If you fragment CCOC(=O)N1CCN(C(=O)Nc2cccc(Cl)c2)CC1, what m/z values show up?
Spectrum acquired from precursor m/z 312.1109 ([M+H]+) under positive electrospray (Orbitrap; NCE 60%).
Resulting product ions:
42.034:21 44.049:23 70.028:27 70.065:100 71.060:60 85.076:19 87.091:71 113.071:73
